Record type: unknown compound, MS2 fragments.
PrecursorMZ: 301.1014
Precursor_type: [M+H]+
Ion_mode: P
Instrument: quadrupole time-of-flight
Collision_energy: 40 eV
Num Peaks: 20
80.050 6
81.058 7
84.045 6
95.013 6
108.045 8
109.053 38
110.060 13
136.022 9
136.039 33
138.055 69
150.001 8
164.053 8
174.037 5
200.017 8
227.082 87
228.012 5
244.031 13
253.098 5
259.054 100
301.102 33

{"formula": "C16H16N2O2S", "smiles": "CC1CN(C(=O)c2ccc(=O)n(C)c2)c2ccccc2S1"}
